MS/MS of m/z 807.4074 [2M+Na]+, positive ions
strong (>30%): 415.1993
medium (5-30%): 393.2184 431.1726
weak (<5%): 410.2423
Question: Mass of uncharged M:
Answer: 392.2100
Question: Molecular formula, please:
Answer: C24H28N2O3
Question: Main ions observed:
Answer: 415.1993 C24H28N2NaO3+
Question: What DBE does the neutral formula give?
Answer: 12
Question: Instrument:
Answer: Bruker timsTOF Pro 2
Question: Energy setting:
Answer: stepped 20/40/60 eV
Question: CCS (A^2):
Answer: 281.1
